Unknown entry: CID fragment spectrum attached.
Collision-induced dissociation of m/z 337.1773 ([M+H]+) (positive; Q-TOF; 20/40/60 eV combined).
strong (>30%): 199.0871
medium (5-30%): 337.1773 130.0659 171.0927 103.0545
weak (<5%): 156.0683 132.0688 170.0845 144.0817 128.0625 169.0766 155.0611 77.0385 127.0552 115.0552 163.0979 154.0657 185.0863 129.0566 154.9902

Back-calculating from [M+H]+, 337.1773 - 1.0073 yields a neutral mass of 336.1700 Da.
Note: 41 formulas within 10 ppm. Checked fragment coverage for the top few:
C18H20N6O +0.5 ppm, 97%
C15H21FN6O2 -2.9 ppm, 97%
C16H25N4O2P -4.4 ppm, 98%
C18H25FN2OS +8.5 ppm, 96%
C15H24N6OS -9.5 ppm, 99%
Fragment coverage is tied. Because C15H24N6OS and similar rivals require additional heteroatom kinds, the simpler C18H20N6O is chosen (+0.5 ppm; RDBE 12).
Major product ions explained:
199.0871 C12H11N2O+, loss of C6H10N4
171.0927 C11H11N2+, loss of C7H10N4O
170.0845 C11H10N2+, loss of C7H11N4O
156.0683 C10H8N2+, loss of C8H13N4O
130.0659 C9H8N+, loss of C9H13N5O
Q: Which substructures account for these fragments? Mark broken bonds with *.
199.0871 *C(=O)c1ccc(-n2nc(C)cc2C)cc1
171.0927 *c1ccc(-n2nc(C)cc2C)cc1
170.0845 *c1ccc(-n2nc(C)cc2C)cc1
Taken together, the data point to Cc1cc(C)n(-c2ccc(C(=O)N3CCCC3c3nc[nH]n3)cc2)n1 (C18H20N6O).
